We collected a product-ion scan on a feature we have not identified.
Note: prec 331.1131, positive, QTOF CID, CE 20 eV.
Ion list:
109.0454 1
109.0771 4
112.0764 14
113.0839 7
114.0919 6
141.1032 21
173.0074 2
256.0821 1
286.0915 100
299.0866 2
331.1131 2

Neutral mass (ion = [M+H]+): 331.1131 - 1.0073 = 330.1058 Da.
formula_candidates=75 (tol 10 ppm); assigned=C14H19FN2O4S; error=+2.6 ppm; rdbe=6
Main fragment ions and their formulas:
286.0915 C13H17FNO3S+, loss of formamide (or NH3 + CO) (CH3NO)
141.1032 C7H13N2O+, loss of C7H7FO3S
114.0919 C6H12NO+, loss of C8H8FNO3S
113.0839 C6H11NO+, loss of C8H9FNO3S
112.0764 C6H10NO+, loss of C8H10FNO3S
Explained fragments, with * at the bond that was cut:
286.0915 *C1(COC)CCCN1S(=O)(=O)c1cc(F)ccc1C
114.0919 *N1CCCC1(*)COC
113.0839 *N1CCCC1(*)COC
112.0764 *N1CCCC1(*)COC
These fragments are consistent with 1-(5-fluoro-2-methylbenzenesulfonyl)-2-(methoxymethyl)pyrrolidine-2-carboxamide, C14H19FN2O4S (COCC1(C(N)=O)CCCN1S(=O)(=O)c1cc(F)ccc1C).
